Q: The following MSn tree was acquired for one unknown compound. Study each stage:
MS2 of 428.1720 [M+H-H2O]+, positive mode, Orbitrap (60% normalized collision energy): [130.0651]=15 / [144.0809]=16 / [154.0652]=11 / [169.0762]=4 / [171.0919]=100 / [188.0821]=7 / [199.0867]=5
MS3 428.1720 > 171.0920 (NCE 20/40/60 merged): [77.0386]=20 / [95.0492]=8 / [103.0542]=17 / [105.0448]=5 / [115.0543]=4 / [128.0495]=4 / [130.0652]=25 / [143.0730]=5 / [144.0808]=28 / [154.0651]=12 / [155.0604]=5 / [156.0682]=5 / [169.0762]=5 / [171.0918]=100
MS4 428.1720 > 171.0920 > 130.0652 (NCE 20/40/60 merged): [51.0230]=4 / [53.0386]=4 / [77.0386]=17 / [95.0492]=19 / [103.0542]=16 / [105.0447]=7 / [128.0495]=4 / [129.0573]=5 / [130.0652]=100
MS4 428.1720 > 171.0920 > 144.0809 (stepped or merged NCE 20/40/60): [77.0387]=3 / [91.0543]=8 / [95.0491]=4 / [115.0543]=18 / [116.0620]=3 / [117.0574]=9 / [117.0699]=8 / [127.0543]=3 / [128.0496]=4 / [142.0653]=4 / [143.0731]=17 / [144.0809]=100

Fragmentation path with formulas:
C24H22N5O3+ -(C13H11N3O3)-> C11H11N2+ -(C2H3N)-> C9H8N+
C24H22N5O3+ -(C13H11N3O3)-> C11H11N2+ -(CHN)-> C10H10N+
What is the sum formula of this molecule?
C24H23N5O4
What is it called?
Fumiquinazoline a
Give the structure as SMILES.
c12nc3ccccc3c(=O)n1C(CC1(O)c3ccccc3N3C(=O)C(C)NC31)C(=O)NC2C
